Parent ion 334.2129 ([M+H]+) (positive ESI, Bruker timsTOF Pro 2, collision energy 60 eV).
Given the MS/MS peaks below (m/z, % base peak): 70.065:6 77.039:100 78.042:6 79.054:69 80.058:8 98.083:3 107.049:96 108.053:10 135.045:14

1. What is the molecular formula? C18H27N3O3
2. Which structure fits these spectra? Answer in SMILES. CN1CCN(CC2CN(C(=O)c3ccoc3C3CC3)CCO2)CC1
